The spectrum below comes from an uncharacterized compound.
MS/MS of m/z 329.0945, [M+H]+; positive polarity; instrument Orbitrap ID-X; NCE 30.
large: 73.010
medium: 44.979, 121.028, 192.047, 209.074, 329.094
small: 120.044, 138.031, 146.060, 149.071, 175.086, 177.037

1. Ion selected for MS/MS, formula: C17H17N2O3S+
2. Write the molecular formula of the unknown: C17H16N2O3S
3. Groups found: amide; phenol; thioether; benzene ring
4. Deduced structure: c1cccc(C(=O)NN=Cc2cccc(OC3CSC3)c2)c1O
